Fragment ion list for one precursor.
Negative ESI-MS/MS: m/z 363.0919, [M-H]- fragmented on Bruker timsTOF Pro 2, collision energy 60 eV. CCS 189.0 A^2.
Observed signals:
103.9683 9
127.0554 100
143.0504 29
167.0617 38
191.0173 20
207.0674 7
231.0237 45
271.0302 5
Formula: C19H16N4O2S
Smiles: O=S(=O)(Nc1nncn1Cc1ccccc1)c1ccc2ccccc2c1
